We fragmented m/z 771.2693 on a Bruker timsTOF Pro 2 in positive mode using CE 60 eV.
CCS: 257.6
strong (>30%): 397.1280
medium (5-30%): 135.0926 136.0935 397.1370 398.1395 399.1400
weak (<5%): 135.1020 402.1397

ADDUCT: [2M+Na]+
FORMULA: C18H22N4O3S
SMILES: COc1ccc(CN(Cc2cn3c(n2)CCCC3)S(C)(=O)=O)cc1C#N
